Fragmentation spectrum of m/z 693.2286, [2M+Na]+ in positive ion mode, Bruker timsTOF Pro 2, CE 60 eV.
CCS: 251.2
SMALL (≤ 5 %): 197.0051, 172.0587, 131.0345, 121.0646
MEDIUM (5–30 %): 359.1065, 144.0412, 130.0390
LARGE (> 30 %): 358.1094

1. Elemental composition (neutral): C17H21NO4S
2. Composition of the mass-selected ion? C34H42N2NaO8S2+
3. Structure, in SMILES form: c1ccc(O)cc1N(CC(C)C)S(=O)(=O)c1ccccc1OC
